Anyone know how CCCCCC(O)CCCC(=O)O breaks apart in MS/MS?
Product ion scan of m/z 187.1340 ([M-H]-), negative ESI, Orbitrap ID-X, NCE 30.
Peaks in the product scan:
71.0498; 33 C4H7O-
99.0811; 35 C6H11O-
113.0968; 26 C7H13O-
141.1281; 100 C9H17O-
185.1178; 7
187.1332; 24 C10H19O3-
